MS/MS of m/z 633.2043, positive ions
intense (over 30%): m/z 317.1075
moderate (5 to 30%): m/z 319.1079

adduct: [2M+H]+
neutral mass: 316.0994
formula: C15H16N4O2S
instrument: Bruker timsTOF Pro 2
collision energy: 20 eV
ccs: 245.7
